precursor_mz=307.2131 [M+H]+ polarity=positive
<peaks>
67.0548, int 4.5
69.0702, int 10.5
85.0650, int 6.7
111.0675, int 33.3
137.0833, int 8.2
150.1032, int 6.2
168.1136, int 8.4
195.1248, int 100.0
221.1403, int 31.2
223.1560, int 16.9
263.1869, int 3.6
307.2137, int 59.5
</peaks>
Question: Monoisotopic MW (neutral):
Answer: 306.2056
Question: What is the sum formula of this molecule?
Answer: C16H26N4O2
Question: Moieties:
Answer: pyrimidine
Question: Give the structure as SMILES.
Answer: CC1CC(Nc2cc(NC3CCCOC3)ncn2)CC(C)O1
Question: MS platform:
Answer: Bruker timsTOF Pro 2
Question: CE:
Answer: 40 eV
Question: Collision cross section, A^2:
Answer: 183.8
